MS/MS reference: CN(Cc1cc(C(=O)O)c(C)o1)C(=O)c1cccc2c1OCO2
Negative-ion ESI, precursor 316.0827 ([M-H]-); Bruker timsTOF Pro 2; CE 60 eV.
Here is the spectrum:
+++ (30-100%): 91.018. ++ (5-30%): 108.022 109.029 120.047 169.051 184.041. + (0-5%): 121.029 145.029.
Collision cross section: 185.9
